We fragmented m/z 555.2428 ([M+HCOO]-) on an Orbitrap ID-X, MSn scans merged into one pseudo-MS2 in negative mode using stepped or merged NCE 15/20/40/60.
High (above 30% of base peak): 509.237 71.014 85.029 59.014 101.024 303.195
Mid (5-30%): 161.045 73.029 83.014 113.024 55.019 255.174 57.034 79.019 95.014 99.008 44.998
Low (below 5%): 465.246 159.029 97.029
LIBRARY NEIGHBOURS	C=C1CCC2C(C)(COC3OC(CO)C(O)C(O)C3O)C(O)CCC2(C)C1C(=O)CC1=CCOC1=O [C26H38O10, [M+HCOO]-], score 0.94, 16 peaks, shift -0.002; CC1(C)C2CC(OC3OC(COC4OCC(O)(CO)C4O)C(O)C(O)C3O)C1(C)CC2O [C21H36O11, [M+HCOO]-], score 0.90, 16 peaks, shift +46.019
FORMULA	C26H38O10
PRECURSOR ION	C27H39O12-
FRAGMENTS	509.237 C26H37O10-; 85.029 C4H5O2-; 71.014 C3H3O2-
NEUTRAL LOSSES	CH2O2 (formic acid from the adduct) to 509.237
CLASS	Terpene glycosides
SMILES	C1CC2(C)C(C(=O)CC3=CCOC3=O)C(=C)CCC2C(C)(CO)C1OC1OC(CO)C(O)C(O)C1O
